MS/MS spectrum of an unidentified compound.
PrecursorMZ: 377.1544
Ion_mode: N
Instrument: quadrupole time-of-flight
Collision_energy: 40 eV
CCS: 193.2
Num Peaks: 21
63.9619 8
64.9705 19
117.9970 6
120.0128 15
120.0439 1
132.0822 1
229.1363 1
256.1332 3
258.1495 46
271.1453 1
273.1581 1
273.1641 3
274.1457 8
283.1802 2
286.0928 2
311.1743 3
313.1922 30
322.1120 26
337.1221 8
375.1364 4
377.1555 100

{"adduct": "[M-H]-", "formula": "C19H26N2O4S", "smiles": "C1CN(C(=O)c2cccc(S(=O)(=O)NCC=C)c2)CCC1C1CCCO1"}
